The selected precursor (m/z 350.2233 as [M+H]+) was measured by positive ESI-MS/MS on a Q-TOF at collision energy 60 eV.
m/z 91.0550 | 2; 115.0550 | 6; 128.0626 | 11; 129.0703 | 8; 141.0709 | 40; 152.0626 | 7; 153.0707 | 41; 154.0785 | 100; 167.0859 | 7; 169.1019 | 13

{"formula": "C22H27N3O", "precursor_ion": "C22H28N3O+", "fragments": "169.1019 C13H13+, 167.0859 C13H11+, 154.0785 C12H10+, 153.0707 C12H9+, 152.0626 C12H8+, 141.0709 C11H9+, 129.0703 C10H9+, 128.0626 C10H8+", "diagnostic_ions": "91.0550 = benzyl/tropylium", "smiles": "CCc1ccc2ccccc2c1CNCC1CCOC1c1ccnn1C"}
